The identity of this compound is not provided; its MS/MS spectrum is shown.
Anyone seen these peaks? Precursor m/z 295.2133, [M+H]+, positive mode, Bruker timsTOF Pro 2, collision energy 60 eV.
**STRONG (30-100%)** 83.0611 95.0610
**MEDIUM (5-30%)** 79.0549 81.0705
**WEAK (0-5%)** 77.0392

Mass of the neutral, [M+H]+ basis: 295.2133 - 1.0073 = 294.2060 Da
10 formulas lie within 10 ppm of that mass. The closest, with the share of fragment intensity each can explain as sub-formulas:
C8H26N10S -0.8 ppm, 50%
C15H26N4O2 +1.5 ppm, 100%
C8H23FN10O +6.8 ppm, 100%
C13H25F3N4 +9.8 ppm, 50%
Tie-break: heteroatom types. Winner C15H26N4O2 (+1.5 ppm, RDBE 5); runner-up C8H23FN10O needs more element kinds.
Formulas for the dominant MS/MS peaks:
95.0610 C5H7N2+, loss of C10H20N2O2
83.0611 C4H7N2+, loss of C11H20N2O2
81.0705 C6H9+, loss of C9H18N4O2
79.0549 C6H7+, loss of C9H20N4O2
Q: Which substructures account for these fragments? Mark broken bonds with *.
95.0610 *Cc1cnn(C)c1
83.0611 *c1cnn(C)c1
81.0705 *C1CCCCC1
This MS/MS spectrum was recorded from Cn1cc(CNC(=O)NC(C)(CO)C2CCCCC2)cn1, which has the formula C15H26N4O2.
